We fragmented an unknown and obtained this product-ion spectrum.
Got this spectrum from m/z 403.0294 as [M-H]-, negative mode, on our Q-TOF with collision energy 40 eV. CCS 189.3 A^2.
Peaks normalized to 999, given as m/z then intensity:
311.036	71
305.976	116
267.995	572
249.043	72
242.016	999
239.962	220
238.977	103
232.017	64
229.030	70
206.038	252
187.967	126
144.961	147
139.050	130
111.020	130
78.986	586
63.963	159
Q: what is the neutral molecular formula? C16H18Cl2N2O4S. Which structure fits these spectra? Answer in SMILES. O=C(NC1CCS(=O)(=O)C1)C1CCCN1C(=O)c1ccc(Cl)c(Cl)c1.
